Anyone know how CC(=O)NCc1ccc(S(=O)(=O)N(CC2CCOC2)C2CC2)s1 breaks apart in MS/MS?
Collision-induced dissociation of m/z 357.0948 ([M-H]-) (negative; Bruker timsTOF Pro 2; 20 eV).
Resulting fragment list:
m/z:
63.961; 92.983; 152.018; 204.069; 286.057; 357.096
int:
3; 2; 89; 100; 65; 30
ann:
O2S-; -; C7H6NOS-; C8H14NO3S-; C12H16NO3S2-; C15H21N2O4S2-
Ion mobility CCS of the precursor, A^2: 181.8
